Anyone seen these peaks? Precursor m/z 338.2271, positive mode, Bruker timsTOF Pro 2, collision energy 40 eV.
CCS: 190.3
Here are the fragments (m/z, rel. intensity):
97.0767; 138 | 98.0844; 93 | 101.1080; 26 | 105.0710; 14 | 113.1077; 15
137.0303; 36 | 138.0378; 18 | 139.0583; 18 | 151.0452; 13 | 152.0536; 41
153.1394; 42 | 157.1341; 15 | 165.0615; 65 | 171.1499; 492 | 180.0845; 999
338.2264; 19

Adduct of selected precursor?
[M+H]+
Which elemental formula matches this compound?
C18H31N3OS
In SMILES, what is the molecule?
CC(C)(O)CN1CCN(Cc2nc3c(s2)CC(C)(C)CC3)CC1
